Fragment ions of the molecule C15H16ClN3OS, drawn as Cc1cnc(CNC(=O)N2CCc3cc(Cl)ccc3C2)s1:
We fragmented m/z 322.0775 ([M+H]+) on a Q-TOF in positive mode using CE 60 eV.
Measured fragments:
70.9952:4 72.0032:8 85.0107:16 103.0543:3 112.0218:100 115.0543:13 116.0621:18 117.0609:4 130.0655:7 132.0572:3 140.0495:11 141.0574:16 159.0683:10 176.0267:13
